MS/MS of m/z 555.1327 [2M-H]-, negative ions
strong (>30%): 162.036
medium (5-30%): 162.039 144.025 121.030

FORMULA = C13H11FN2O4
FRAGMENTS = 162.036 C9H5FNO-; 144.025 C9H3FN-
SMILES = O=C(O)CCNC(=O)c1cc(-c2ccc(F)cc2)on1
INSTRUMENT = Bruker timsTOF Pro 2
COLLISION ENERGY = 60 eV
CCS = 217.5
